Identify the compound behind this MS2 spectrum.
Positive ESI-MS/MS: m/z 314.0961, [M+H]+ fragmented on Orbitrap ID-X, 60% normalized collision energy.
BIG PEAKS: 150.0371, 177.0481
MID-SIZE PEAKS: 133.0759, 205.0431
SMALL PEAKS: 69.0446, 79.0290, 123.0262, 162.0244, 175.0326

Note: [M+H]+ assumed; M = 314.0961 - 1.0073 = 313.0888 Da.
Searched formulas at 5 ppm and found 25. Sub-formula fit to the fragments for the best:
C16H15N3O2S +1.0 ppm, 100%
C9H15N9S2 -1.1 ppm, 88%
C13H16FN3O3S -2.6 ppm, 100%
C11H16ClN7S +3.8 ppm, 100%
C16H15N3O2S or C11H16ClN7S? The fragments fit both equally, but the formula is C16H15N3O2S (+1.0 ppm, RDBE 11).
Peak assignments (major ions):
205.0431 C10H9N2OS+, loss of C6H7NO
177.0481 C9H9N2S+, loss of C7H7NO2
Cleaved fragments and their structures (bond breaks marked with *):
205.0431 *C(=O)c1sc2nc(C)cc(C)c2c1N
177.0481 *c1sc2nc(C)cc(C)c2c1N
Confirmed: c1ccc(O)cc1NC(=O)c1sc2nc(C)cc(C)c2c1N (C16H15N3O2S).
